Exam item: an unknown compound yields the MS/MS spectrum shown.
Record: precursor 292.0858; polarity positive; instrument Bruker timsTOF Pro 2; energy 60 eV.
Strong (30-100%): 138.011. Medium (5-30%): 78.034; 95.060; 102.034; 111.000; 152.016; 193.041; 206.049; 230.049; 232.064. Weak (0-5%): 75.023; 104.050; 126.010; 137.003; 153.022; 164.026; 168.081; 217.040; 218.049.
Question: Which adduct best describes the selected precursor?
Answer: [M+H]+
Question: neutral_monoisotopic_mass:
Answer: 291.0775
Question: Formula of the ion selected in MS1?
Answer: C14H15ClN3O2+
Question: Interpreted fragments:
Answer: 232.064 C12H11ClN3+, 230.049 C12H9ClN3+, 111.000 C6H4Cl+
Question: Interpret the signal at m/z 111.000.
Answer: C6H4Cl+
Question: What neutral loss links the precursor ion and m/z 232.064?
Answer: C2H4O2
Question: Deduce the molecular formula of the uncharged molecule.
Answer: C14H14ClN3O2
Question: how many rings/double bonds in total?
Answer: 9
Question: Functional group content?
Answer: ester; methoxy; benzene ring; aryl chloride
Question: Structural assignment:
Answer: COC(=O)C1CCc2nnc(-c3ccc(Cl)cc3)n2C1
Question: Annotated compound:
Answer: methyl 3-(4-chlorophenyl)-5H,6H,7H,8H-[1,2,4]triazolo[4,3-a]pyridine-6-carboxylate
